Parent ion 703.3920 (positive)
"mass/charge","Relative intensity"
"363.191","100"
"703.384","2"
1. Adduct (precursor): [2M+Na]+
2. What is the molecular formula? C18H24N6O
3. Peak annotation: 363.191 C18H24N6NaO+
4. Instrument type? Bruker timsTOF Pro 2
5. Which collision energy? 20/40/60 eV combined
6. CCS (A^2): 275.9
